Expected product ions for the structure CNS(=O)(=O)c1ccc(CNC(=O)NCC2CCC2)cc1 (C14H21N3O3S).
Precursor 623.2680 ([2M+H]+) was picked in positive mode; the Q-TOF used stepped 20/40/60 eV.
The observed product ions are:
<peaks>
106.0658|0.129 C7H8N+
120.0820|0.052
149.0725|0.024 C8H9N2O+
217.1343|0.089 C13H17N2O+
233.1280|0.154
312.1375|1.000 C14H22N3O3S+
</peaks>
